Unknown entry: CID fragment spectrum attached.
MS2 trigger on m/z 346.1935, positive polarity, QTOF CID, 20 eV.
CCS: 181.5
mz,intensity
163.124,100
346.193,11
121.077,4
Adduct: [M+H]+
Neutral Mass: 345.1853
Precursor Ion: C19H25FN3O2+
Fragments: 121.077 C7H9N2+
Formula: C19H24FN3O2
Rdbe: 9
Groups: amide, methoxy, benzene ring, pyrazole, aryl fluoride
Smiles: COc1ccc(F)cc1CC(=O)NC1CCCc2cn(C(C)C)nc21
